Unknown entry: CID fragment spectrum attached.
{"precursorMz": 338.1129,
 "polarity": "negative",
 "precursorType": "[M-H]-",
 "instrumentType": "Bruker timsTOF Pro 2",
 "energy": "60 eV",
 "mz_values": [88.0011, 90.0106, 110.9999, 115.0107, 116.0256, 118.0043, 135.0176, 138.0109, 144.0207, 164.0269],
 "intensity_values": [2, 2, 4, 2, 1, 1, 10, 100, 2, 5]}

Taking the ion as [M-H]-, the neutral mass is 338.1129 + 1.0073 = 339.1202 Da.
Of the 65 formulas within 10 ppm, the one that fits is C16H16F3N3O2 (+2.1 ppm, RDBE 9).
Candidate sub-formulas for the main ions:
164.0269 C7H3FN3O-, loss of C9H12F2O
138.0109 C5HFN3O-, loss of C11H14F2O
135.0176 C4H2F3N2-, loss of C12H13NO2
Annotation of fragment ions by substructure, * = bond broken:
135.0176 *c1nc[nH]c1C(F)(F)F
Assigned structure O=C(NC1CC(CO)(c2ccccc2)C1)c1nc[nH]c1C(F)(F)F; molecular formula C16H16F3N3O2.
